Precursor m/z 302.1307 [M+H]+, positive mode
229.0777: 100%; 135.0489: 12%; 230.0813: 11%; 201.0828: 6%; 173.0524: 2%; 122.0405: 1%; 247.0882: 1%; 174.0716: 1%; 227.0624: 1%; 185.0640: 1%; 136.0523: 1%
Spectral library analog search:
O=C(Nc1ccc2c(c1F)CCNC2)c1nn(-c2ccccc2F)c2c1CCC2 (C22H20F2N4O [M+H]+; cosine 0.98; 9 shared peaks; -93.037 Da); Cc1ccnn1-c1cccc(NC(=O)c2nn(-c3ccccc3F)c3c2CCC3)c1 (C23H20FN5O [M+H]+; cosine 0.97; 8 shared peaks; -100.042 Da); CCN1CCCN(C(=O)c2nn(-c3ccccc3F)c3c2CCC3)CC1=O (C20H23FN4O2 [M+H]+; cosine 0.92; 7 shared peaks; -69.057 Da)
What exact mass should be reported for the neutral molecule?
301.1227
Formulas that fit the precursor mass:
C10H24ClN3O3S (+2.4 ppm), C16H16FN3O2 (+2.6 ppm), C9H24N3O4PS (+3.0 ppm), C19H15N3O (+6.3 ppm), C10H21ClFN3O4 (+9.8 ppm); 32 CHNOPSFCl formulas within 10 ppm
Write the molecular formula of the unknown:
C16H16FN3O2
Report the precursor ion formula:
C16H17FN3O2+
Translate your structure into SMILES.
O=C(c1nn(-c2ccccc2F)c2c1CCC2)N1CC(O)C1
Which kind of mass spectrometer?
Bruker timsTOF Pro 2
Collision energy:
40 eV
CCS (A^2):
169.4
